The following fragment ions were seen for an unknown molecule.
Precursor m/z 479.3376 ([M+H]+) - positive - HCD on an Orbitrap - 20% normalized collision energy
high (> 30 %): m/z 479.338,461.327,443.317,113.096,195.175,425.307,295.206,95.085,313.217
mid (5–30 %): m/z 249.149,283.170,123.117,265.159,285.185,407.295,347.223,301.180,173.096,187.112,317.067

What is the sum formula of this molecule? C28H46O6
SMILES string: CC(C)C(C)CC(O)C(C)(O)C1CCC2(O)C3=CC(=O)C4CC(O)C(O)CC4(C)C3CCC12C
